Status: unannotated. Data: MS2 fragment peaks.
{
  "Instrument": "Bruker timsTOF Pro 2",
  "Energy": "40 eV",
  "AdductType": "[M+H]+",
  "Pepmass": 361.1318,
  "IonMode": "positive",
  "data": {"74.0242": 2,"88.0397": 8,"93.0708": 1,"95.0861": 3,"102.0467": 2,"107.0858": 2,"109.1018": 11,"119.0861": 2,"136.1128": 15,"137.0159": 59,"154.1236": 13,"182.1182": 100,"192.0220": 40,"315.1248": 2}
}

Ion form [M+H]+; neutral M computed as 361.1318 - 1.0073 = 360.1245.
Mass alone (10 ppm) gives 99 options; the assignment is C19H21ClN2O3, error +1.3 ppm, RDBE 10.
Product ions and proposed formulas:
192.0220 C10H7ClNO+, loss of C9H15NO2
182.1182 C10H16NO2+, loss of C9H6ClNO
154.1236 C9H16NO+, loss of C10H6ClNO2
136.1128 C9H14N+, loss of C10H8ClNO3
109.1018 C8H13+, loss of C11H9ClN2O3
Note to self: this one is O=C(O)C1CC2CCCCC2N1Cc1ncc(-c2cccc(Cl)c2)o1, C19H21ClN2O3.
